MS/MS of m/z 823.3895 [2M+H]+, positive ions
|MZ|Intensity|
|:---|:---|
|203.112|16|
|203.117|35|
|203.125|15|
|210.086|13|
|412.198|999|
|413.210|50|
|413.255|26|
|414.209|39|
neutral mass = 411.1907
formula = C21H25N5O4
fragments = 412.198 C21H26N5O4+; 203.117 C12H15N2O+
rdbe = 12
smiles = C1COCC(c2c(C)nn(-c3cccc(OC)c3)c2C)N1C(=O)c1cn(C)c(=O)[nH]1
instrument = Bruker timsTOF Pro 2
collision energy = 20 eV
ccs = 271.6
